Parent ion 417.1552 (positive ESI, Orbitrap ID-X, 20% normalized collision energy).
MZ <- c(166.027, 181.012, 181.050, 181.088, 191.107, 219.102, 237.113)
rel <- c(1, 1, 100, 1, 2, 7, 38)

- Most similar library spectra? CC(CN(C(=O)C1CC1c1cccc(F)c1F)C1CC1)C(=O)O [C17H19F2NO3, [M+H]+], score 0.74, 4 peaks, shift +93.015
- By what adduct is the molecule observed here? [M+H]+
- MONOISOTOPIC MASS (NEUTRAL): 416.1471
- Formula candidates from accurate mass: C22H24O8 (+1.9 ppm), C16H26F2O10 (-3.6 ppm), C16H25N4O7P (+4.4 ppm); 86 CHNOPSFCl formulas within 5 ppm
- Formula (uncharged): C22H24O8
- Determine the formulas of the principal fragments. 237.113 C13H17O4+, 219.102 C13H15O3+, 181.050 C9H9O4+
- What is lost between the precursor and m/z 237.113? C9H8O4
- Contained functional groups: ester; ketone; phenol; alcohol; methoxy; benzene ring
- Identify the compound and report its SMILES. CC=CC1=CC2=C(CO1)C(=O)C(C)(O)C(OC(=O)c1c(O)cc(OC)c(O)c1C)C2
